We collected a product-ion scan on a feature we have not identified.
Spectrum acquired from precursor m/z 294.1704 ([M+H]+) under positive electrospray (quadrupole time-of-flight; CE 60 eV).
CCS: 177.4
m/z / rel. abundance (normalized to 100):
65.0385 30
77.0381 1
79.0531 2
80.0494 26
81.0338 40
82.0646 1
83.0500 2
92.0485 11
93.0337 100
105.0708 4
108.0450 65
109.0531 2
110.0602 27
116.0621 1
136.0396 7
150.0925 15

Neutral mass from [M+H]+: 294.1704 - 1.0073 = 293.1631 Da.
With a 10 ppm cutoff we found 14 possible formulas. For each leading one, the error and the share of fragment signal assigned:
C16H23NO4 +1.4 ppm, 100%
C17H19N5 -3.1 ppm, 96%
C10H24N5O3P +4.9 ppm, 39%
C14H20FN5O -7.0 ppm, 100%
C16H24ClN3 -9.4 ppm, 89%
Rather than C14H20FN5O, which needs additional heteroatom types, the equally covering C16H23NO4 is selected (+1.4 ppm, RDBE 6).
Candidate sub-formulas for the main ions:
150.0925 C9H12NO+, loss of C7H12O3
110.0602 C6H8NO+, loss of C10H16O3
108.0450 C6H6NO+, loss of C10H18O3
93.0337 C6H5O+, loss of C10H19NO3
81.0338 C5H5O+, loss of C11H19NO3
80.0494 C5H6N+, loss of C11H18O4
65.0385 C5H5+, loss of C11H19NO4
Output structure CC(CC)Oc1cccc(NC(=O)CC(C)(C)C(=O)O)c1, formula C16H23NO4.
